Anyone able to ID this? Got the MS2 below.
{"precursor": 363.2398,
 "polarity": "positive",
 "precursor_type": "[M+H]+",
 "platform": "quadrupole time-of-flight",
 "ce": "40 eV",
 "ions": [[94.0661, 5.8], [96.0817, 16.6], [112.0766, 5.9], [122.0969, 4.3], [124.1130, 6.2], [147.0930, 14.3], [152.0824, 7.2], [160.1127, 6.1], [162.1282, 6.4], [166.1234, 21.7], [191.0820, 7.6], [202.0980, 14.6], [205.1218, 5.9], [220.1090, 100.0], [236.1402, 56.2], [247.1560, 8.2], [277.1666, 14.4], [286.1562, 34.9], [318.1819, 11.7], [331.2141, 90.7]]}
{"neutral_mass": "362.2318", "precursor_ion": "C19H31N4O3+", "fragments": "331.2141 C18H27N4O2+; 286.1562 C16H20N3O2+; 236.1402 C12H18N3O2+; 220.1090 C11H14N3O2+; 166.1234 C10H16NO+", "neutral_losses": "CH4O (methanol) to 331.2141", "formula": "C19H30N4O3", "rdbe": "7", "groups": "amide; methoxy; tertiary amine; piperidine; pyrazole", "smiles": "COC(CN1CCC2(CC1)Cn1nc(C(=O)N(C)C)cc1CO2)C1CC1"}
